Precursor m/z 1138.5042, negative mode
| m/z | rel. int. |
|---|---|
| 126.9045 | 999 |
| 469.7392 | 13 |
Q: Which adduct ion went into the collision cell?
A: [M-H]-
Q: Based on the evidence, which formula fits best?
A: C20H14I6N2O6
Q: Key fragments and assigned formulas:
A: 126.9045 I-
Q: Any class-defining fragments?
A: 126.9045 = iodide
Q: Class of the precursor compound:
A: Benzenoids > Benzene and substituted derivatives > Benzoic acids and derivatives
Q: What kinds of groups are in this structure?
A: carboxylic acid; amide; benzene ring
Q: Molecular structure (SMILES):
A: O=C(CCCCC(=O)Nc1c(I)cc(I)c(C(=O)O)c1I)Nc1c(I)cc(I)c(C(=O)O)c1I
Q: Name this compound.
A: Iodipamide
Q: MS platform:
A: Orbitrap ID-X
Q: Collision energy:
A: NCE 20%
